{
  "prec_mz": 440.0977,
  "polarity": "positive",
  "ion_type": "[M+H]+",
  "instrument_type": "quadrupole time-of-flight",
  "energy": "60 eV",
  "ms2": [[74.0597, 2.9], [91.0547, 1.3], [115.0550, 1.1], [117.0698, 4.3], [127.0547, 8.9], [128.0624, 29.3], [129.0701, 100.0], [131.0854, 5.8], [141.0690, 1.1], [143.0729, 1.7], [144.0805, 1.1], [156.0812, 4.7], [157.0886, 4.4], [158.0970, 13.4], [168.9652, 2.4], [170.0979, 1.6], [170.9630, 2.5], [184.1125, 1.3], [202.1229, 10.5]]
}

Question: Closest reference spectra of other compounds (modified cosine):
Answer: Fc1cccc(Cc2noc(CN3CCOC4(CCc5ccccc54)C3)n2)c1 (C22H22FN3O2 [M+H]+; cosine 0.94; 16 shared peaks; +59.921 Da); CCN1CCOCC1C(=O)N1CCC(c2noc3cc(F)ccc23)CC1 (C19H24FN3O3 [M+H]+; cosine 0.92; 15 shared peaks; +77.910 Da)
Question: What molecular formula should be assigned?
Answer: C22H22BrN3O2
Question: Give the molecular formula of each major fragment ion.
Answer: 202.1229 C13H16NO+; 158.0970 C11H12N+; 157.0886 C11H11N+; 156.0812 C11H10N+; 131.0854 C10H11+; 129.0701 C10H9+; 128.0624 C10H8+; 127.0547 C10H7+
Question: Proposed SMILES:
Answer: C(c1cccc(Br)c1)c1noc(CN2CCOC3(CCc4ccccc43)C2)n1
